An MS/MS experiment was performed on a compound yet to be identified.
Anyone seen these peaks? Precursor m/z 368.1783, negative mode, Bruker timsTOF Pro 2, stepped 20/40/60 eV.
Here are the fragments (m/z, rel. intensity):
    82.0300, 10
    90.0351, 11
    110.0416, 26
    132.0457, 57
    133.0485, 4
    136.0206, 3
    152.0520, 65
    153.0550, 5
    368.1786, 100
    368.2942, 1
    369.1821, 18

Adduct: [M-H]-
Formula: C21H24FN3O2
Groups: amide, aniline nitrogen, benzene ring, aryl fluoride
Smiles: CC(=O)Nc1ccc(F)c(C(=O)Nc2ccccc2N2CCCCCC2)c1
Name: N-[2-(azepan-1-yl)phenyl]-5-acetamido-2-fluorobenzamide
